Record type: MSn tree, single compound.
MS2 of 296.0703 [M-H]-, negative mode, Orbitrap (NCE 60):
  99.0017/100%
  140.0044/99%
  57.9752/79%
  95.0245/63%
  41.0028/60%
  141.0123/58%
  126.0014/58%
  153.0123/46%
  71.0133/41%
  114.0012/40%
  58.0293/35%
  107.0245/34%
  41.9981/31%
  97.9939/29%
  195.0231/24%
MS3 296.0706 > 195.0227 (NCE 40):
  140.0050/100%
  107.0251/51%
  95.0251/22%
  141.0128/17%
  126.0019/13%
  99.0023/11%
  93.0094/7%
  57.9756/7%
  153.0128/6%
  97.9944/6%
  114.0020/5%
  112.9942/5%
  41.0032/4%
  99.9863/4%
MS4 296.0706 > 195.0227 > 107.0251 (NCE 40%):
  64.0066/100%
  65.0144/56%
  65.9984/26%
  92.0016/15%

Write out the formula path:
C12H14N3O4S- -(C4H7NO2)-> C8H7N2O2S- -(C3H4OS)-> C5H3N2O-
{"formula": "C12H15N3O4S", "smiles": "CC(=O)N1CC(C(=O)Nc2ncc(C3(O)COC3)s2)C1"}
